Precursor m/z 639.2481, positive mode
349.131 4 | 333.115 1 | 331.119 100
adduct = [2M+Na]+
neutral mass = 308.1292
formula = C16H21ClN2O2
instrument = Bruker timsTOF Pro 2
collision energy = 20/40/60 eV combined
ccs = 270.4
